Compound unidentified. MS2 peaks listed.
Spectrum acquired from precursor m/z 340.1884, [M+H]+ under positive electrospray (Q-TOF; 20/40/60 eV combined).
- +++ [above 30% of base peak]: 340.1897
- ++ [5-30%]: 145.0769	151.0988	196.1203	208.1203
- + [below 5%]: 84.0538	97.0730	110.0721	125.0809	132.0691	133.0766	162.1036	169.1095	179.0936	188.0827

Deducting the [M+H]+ adduct from the precursor gives 340.1884 - 1.0073 = 339.1811 Da.
Q: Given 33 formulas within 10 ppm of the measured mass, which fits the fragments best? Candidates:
C17H21N7O +1.1 ppm, 88%
C14H22FN7O2 -2.3 ppm, 88%
C15H26N5O2P -3.8 ppm, 88%
Fragment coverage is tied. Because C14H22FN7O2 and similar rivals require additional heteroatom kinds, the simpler C17H21N7O is chosen (+1.1 ppm; RDBE 11).
MS2 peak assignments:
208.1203 C9H14N5O+, loss of C8H8N2
196.1203 C8H14N5O+, loss of C9H8N2
179.0936 C8H11N4O+, loss of C9H11N3
151.0988 C7H11N4+, loss of C10H11N3O
145.0769 C9H9N2+, loss of C8H13N5O
133.0766 C8H9N2+, loss of C9H13N5O
125.0809 C5H9N4+, loss of C12H13N3O
110.0721 C5H8N3+, loss of C12H14N4O
Bond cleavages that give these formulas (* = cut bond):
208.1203 *CNC(=O)C1Cn2c(C)nnc2CN1C
196.1203 *NC(=O)C1Cn2c(C)nnc2CN1C
179.0936 *C(=O)C1Cn2c(C)nnc2CN1C
151.0988 *C1Cn2c(C)nnc2CN1C
Solution: N-[2-(1H-1,3-benzodiazol-2-yl)ethyl]-3,7-dimethyl-5H,6H,7H,8H-[1,2,4]triazolo[4,3-a]pyrazine-6-carboxamide (C17H21N7O), SMILES Cc1nnc2n1CC(C(=O)NCCc1nc3ccccc3[nH]1)N(C)C2.
